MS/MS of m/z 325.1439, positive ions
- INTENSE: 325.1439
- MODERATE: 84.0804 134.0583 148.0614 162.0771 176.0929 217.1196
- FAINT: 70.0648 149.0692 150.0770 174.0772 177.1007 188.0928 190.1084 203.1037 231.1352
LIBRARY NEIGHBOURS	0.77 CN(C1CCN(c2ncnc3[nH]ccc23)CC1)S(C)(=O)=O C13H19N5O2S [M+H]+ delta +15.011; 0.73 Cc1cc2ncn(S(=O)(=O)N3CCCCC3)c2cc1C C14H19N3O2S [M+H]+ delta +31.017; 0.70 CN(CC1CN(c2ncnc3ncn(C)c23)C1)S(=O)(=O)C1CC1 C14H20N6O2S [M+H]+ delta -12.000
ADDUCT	[M+H]+
NEUTRAL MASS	324.1368
FORMULA	C13H20N6O2S
DIAGNOSTIC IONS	84.0804 = tetrahydropyridinium (piperidine type)
SMILES	CN(C1CCN(c2ncnc3ncn(C)c23)CC1)S(C)(=O)=O
NAME	N-methyl-N-[1-(7-methyl-7H-purin-6-yl)piperidin-4-yl]methanesulfonamide
INSTRUMENT	Orbitrap ID-X, MSn scans merged into one pseudo-MS2
COLLISION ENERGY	NCE 15/20/40/45/60 merged
